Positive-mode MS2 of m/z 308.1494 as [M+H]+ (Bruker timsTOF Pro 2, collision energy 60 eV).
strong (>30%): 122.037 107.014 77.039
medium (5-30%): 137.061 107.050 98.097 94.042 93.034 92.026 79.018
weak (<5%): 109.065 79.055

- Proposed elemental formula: C16H21NO5
- Structure, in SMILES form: COc1cc(OC)cc(C(=O)NC2(C(=O)O)CCCCC2)c1
